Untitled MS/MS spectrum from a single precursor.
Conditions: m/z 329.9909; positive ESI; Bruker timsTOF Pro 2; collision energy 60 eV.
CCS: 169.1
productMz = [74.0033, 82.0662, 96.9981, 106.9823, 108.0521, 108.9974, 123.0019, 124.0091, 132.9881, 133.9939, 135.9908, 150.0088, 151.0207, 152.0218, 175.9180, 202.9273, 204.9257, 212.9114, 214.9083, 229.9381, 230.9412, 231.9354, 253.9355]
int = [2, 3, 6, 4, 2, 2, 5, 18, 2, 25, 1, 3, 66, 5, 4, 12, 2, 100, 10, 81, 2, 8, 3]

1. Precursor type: [M+H]+
2. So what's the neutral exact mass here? 328.9834
3. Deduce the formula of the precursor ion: C11H13BrN3O2S+
4. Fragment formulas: 229.9381 C6H5BrN3S+; 212.9114 C6H2BrN2S+; 133.9939 C6H2N2S+
5. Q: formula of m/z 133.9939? C6H2N2S+
6. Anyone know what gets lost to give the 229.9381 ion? C5H8O2
7. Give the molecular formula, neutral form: C11H12BrN3O2S
8. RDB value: 7
9. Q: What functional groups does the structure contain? alcohol, aniline nitrogen, thiophene, pyrimidine, aryl bromide
10. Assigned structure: Brc1csc2cnc(NC3CC(O)C(O)C3)nc12
